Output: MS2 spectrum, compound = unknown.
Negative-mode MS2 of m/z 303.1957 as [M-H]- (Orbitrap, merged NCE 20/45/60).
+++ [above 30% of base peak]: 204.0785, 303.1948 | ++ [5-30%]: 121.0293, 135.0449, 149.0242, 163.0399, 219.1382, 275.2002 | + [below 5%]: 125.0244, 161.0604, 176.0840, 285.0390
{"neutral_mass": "304.2038", "precursor_ion": "C19H27O3-", "fragments": "275.2002 C18H27O2-, 219.1382 C14H19O2-, 204.0785 C12H12O3-, 163.0399 C9H7O3-, 149.0242 C8H5O3-, 135.0449 C8H7O2-, 121.0293 C7H5O2-", "neutral_losses": "CO (carbon monoxide) to 275.2002", "formula": "C19H28O3", "smiles": "CCCCCCCc1c(O)cc(CC=C(C)C)c(O)c1C=O", "name": "Flavoglaucin", "reported_from": "Aspergillus glaucus, Aspergillus ruber and 3 more"}
